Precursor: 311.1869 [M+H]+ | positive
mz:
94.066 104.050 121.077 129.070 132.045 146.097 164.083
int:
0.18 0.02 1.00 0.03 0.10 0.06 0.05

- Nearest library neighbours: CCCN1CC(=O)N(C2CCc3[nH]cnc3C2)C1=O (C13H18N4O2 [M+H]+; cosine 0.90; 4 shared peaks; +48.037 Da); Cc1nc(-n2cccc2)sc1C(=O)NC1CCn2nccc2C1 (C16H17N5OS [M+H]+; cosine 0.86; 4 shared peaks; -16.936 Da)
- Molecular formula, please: C18H22N4O
- Interpreted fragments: 164.083 C8H10N3O+, 146.097 C10H12N+, 132.045 C8H6NO+, 121.077 C7H9N2+, 94.066 C6H8N+
- Functional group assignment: amide; primary amine; secondary amine; benzene ring; pyridine; pyrrolidine
- Proposed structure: c1ccccc1C1CNCC1NC(=O)C(N)Cc1ccccn1
- Which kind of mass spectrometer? Bruker timsTOF Pro 2
- Energy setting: 40 eV
- CCS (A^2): 175.2
